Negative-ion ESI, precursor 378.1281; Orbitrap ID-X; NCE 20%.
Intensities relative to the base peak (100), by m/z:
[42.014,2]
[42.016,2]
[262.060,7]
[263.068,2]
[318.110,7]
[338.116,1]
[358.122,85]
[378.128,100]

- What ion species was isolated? [M-H]-
- Neutral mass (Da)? 379.1368
- MolecularFormula: C16H16F3N7O
- Label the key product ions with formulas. 358.122 C16H14F2N7O-, 318.110 C16H12N7O-
- 2D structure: N#Cc1cnc(Nc2cc(NCC3CNCCO3)c(C(F)(F)F)cn2)cn1
